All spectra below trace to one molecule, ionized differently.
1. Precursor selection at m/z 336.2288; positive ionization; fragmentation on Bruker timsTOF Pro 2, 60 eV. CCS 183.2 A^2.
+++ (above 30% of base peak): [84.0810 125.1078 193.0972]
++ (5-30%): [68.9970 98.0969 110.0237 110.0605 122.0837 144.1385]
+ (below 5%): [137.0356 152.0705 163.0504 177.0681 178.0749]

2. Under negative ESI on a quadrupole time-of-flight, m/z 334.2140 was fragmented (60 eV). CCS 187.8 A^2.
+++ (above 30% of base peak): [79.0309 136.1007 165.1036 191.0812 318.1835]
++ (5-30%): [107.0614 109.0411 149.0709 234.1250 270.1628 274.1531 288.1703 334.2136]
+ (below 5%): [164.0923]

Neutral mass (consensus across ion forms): 335.2215 from 336.2288 as [M+H]+; 335.2213 from 334.2140 as [M-H]-
{"formula": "C18H29N3O3", "fragments": "from the [M-H]- precursor, 318.1835 C17H24N3O3-, 191.0812 C10H11N2O2-, 165.1036 C9H13N2O-, 136.1007 C8H12N2-, 79.0309 C4H3N2-", "smiles": "c1(C)nc(C(C)(C)C)[nH]c(=O)c1C(=O)N1CCCC(COCC)C1", "name": "2-tert-butyl-5-[3-(ethoxymethyl)piperidine-1-carbonyl]-6-methyl-3,4-dihydropyrimidin-4-one"}
